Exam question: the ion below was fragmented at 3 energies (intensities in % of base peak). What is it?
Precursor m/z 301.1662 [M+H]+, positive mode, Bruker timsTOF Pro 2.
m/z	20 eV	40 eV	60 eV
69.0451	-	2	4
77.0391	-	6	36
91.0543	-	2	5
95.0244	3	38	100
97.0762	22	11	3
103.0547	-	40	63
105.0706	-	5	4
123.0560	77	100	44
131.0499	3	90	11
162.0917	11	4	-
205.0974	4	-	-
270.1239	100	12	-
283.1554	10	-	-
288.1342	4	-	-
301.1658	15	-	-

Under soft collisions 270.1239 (C15H16N3O2+) leads; under hard collisions 95.0244 (C4H3N2O+) leads.
1. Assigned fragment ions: 283.1554 C16H19N4O+, 270.1239 C15H16N3O2+, 162.0917 C10H12NO+, 131.0499 C9H7O+, 123.0560 C6H7N2O+, 103.0547 C8H7+, 97.0762 C5H9N2+, 95.0244 C4H3N2O+
2. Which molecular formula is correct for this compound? C16H20N4O2
3. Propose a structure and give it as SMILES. O=C(NC)c1cccc(CCNC(=O)c2cnn(CC)c2)c1
